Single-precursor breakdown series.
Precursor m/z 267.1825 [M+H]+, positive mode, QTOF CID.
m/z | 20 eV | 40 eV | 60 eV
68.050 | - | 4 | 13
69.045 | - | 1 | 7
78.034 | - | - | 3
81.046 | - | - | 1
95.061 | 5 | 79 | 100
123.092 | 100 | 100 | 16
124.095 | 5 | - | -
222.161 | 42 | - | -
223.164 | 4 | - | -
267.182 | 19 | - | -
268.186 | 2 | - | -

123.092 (C7H11N2+) is most intense at low collision energy but is overtaken by 95.061 (C5H7N2+) at high collision energy.
{"fragments": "222.161 C12H20N3O+, 123.092 C7H11N2+, 95.061 C5H7N2+, 68.050 C4H6N+", "formula": "C13H22N4O2", "name": "(2R,3S)-4-[2-(1-ethyl-1H-pyrazol-4-yl)ethyl]-2-methylmorpholine-3-carboxamide", "smiles": "CCn1cc(CCN2CCOC(C)C2C(N)=O)cn1"}
